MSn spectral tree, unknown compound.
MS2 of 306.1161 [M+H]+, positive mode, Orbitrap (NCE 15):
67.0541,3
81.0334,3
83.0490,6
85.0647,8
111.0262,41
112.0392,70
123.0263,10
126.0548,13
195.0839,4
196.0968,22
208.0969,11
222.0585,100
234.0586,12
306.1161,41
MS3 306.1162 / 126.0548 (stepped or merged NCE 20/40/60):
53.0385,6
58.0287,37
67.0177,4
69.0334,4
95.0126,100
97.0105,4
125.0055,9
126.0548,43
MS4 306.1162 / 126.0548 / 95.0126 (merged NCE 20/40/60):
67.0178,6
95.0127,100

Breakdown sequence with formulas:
C16H20NO3S+, minus C10H12OS gives C6H8NO2+, minus CH5N gives C5H3O2+
Formula	C16H19NO3S
Smiles	O=C(c1ccco1)N(CCc1cccs1)C1CCOCC1
